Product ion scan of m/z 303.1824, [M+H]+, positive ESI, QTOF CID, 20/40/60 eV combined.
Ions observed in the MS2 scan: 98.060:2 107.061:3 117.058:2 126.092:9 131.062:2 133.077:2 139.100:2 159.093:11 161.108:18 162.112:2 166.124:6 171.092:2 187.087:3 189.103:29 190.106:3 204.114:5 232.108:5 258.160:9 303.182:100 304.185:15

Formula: C16H22N4O2
Smiles: NC(=O)c1cc(N2CCC(C(=O)N3CCCC3)CC2)ccn1
